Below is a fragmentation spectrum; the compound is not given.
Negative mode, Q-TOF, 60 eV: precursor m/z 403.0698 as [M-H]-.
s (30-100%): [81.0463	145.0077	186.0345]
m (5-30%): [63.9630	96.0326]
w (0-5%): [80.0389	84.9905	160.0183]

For [M-H]- the neutral molecule weighs 403.0698 + 1.0073 = 404.0771.
Of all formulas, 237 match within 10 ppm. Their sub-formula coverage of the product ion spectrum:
C15H15F3N4O4S +1.2 ppm, 100%
C13H23ClF5O2PS +1.4 ppm, 100%
C12H16F4N4O5S -1.7 ppm, 100%
In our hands C15H15F3N4O4S and C12H16F4N4O5S covered the product ions equally; we went with C15H15F3N4O4S (+1.2 ppm, RDBE 9).
Fragments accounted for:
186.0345 C6H8N3O2S-, loss of C9H6F3NO2
145.0077 C4H5N2O2S-, loss of C11H9F3N2O2
96.0326 C4H4N2O-, loss of C11H10F3N2O3S
81.0463 C4H5N2-, loss of C11H9F3N2O4S
63.9630 O2S-, loss of C15H14F3N4O2
Which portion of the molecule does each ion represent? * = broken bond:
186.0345 *CC(*)NS(=O)(=O)c1cn(C)cn1
145.0077 *S(=O)(=O)c1cn(C)cn1
96.0326 *NC1CCN(*)C1=O
81.0463 *c1cn(C)cn1
The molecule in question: 1-methyl-N-{2-oxo-1-[3-(trifluoromethoxy)phenyl]pyrrolidin-3-yl}-1H-imidazole-4-sulfonamide (C15H15F3N4O4S), SMILES O=C1C(NS(=O)(=O)c2cn(C)cn2)CCN1c1cccc(OC(F)(F)F)c1.
